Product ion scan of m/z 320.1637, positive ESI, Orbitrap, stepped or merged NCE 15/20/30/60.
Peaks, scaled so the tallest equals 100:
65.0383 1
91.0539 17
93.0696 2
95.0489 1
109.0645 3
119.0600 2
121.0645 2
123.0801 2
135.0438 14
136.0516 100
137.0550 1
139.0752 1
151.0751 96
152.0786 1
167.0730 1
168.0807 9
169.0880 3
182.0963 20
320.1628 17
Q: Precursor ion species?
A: [M+H]+
Q: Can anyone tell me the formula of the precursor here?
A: C21H22NO2+
Q: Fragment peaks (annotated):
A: 182.0963 C13H12N+, 168.0807 C12H10N+, 151.0751 C9H11O2+, 136.0516 C8H8O2+, 135.0438 C8H7O2+, 109.0645 C7H9O+, 91.0539 C7H7+
Q: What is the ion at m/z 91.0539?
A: C7H7+
Q: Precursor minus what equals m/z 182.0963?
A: C8H10O2
Q: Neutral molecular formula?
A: C21H21NO2
Q: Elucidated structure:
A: COc1cccc(CNc2ccc3c4c(cccc24)CC3)c1OC
